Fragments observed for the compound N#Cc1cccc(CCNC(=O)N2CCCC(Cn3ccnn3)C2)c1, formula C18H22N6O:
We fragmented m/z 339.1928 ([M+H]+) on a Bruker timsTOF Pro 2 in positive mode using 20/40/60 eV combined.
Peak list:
Product m/z	INTENSITY [%]	Annotation
79.055	6	C6H7+
81.070	7	C6H9+
98.097	70	C6H12N+
103.055	7	C8H7+
167.129	50	C8H15N4+
193.109	100	C9H13N4O+
214.097	9	C12H12N3O+
270.160	82	C16H20N3O+
311.186	5
339.193	36	C18H23N6O+
Ion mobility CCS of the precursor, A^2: 174.7
